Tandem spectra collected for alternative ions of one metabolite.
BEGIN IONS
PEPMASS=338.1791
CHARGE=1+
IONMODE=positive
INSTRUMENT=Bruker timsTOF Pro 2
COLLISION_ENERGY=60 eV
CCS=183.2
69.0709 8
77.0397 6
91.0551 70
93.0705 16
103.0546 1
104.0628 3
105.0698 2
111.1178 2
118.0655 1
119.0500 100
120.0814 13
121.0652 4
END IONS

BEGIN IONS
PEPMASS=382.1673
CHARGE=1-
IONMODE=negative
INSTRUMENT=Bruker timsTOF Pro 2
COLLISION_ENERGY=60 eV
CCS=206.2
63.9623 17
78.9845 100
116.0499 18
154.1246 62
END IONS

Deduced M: 337.1718 from 338.1791 as [M+H]+; 337.1691 from 382.1673 as [M+HCOO]-.
Question: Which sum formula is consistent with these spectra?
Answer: C18H27NO3S
Question: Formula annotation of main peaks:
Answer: from the [M+H]+ precursor, 120.0814 C8H10N+; 119.0500 C8H7O+; 93.0705 C7H9+; 91.0551 C7H7+; 69.0709 C5H9+
Question: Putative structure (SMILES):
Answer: CCC1CCC(C(=O)NCc2ccccc2CS(C)(=O)=O)CC1
Question: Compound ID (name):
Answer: (1s,4r)-4-ethyl-N-{[2-(methanesulfonylmethyl)phenyl]methyl}cyclohexane-1-carboxamide
